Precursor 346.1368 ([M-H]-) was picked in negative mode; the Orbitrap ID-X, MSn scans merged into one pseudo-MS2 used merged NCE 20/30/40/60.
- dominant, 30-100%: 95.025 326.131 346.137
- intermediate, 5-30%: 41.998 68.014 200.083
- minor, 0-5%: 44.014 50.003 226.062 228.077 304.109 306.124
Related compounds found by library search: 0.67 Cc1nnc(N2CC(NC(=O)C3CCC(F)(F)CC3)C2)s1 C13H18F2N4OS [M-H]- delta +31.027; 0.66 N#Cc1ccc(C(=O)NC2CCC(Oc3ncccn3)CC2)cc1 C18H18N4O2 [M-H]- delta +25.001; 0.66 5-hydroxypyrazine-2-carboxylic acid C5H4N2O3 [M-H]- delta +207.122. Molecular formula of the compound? C18H19F2N3O2. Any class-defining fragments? 41.998 = cyanate. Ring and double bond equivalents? 10. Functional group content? amide; benzene ring; pyrimidine. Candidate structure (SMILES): O=C(Nc1cccc(Cn2cccnc2=O)c1)C1CCCC(F)(F)C1.
